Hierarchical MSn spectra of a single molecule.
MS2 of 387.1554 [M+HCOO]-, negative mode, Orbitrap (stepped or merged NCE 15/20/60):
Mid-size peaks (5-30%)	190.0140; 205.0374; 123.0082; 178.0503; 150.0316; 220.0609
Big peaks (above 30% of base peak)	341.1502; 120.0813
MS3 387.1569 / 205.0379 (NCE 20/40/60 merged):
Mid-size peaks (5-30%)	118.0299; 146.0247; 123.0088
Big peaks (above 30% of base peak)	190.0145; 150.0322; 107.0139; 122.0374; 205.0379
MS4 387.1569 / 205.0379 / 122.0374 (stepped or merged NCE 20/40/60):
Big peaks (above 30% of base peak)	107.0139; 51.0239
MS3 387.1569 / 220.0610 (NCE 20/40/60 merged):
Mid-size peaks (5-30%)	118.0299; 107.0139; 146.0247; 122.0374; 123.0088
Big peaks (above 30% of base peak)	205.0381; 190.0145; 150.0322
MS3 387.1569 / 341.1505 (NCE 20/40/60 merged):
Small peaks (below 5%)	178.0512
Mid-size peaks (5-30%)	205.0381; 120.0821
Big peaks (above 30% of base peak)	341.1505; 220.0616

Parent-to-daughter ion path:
C20H23N2O6-, minus C10H16NO2 gives C10H7NO4-, minus C3HNO2 gives C7H6O2-
C20H23N2O6-, minus C9H13NO2 gives C11H10NO4-
C20H23N2O6-, minus CH2O2 gives C19H21N2O4-
Q: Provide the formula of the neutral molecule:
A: C19H22N2O4
Q: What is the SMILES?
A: COc1ccc(C(=O)NCC(=O)Nc2cc(C)cc(C)c2)cc1OC
